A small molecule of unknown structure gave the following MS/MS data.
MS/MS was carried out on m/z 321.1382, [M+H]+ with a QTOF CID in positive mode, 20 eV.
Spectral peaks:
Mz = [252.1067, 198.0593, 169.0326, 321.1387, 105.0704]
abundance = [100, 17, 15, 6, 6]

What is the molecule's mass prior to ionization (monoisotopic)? 320.1307
Can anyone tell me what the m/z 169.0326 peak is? C8H9O2S+
Which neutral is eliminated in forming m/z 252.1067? C2H3N3
Molecular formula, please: C15H20N4O2S
Functional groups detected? sulfonamide; benzene ring; piperidine
Which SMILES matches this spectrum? Cc1ccc(S(=O)(=O)N2CCCC(n3ccnn3)C2)c(C)c1
Name: 1-(2,4-dimethylbenzenesulfonyl)-3-(1H-1,2,3-triazol-1-yl)piperidine
